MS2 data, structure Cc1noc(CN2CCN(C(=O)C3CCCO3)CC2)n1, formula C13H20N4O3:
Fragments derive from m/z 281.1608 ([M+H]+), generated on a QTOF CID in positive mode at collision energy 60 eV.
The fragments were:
70.030	4 "C3H4NO+"
70.066	21 "C4H8N+"
71.050	100 "C4H7O+"
72.045	3 "C3H6NO+"
82.066	4 "C5H8N+"
83.061	8 "C4H7N2+"
84.069	16 "C4H8N2+"
97.077	5 "C5H9N2+"
98.061	10 "C5H8NO+"
98.085	6 "C5H10N2+"
99.092	38 "C5H11N2+"
101.107	3 "C5H13N2+"
CCS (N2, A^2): 167.5
